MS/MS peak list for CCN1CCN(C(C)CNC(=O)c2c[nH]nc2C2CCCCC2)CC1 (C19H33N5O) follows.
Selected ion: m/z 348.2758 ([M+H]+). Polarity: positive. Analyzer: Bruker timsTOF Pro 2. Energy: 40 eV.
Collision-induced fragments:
m/e: 115.1231; 155.1550; 159.0921; 177.1029; 234.1607
intensity: 4; 4; 15; 100; 77
ion: C6H15N2+; C9H19N2+; C10H11N2+; C10H13N2O+; C13H20N3O+
